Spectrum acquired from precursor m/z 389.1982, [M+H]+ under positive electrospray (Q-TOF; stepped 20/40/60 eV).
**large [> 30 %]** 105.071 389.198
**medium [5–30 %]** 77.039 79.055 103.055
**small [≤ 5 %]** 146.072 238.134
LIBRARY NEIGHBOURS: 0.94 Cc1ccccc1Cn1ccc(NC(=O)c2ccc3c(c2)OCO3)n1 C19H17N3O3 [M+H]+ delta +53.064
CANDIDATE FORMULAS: C16H24N10S (+0.8 ppm), C23H24N4O2 (+2.6 ppm), C12H32N6O4S2 (-4.4 ppm), C12H24N10O5 (-5.6 ppm), C14H32N2O8S (+7.7 ppm); 89 CHNOPSFCl formulas within 10 ppm
FORMULA: C23H24N4O2
FRAGMENTS: 105.071 C8H9+, 103.055 C8H7+, 79.055 C6H7+, 77.039 C6H5+
DIAGNOSTIC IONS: 77.039 = phenyl
SMILES: Cc1ccccc1Cn1c(NC(=O)CCc2c(C)noc2C)nc2ccccc21
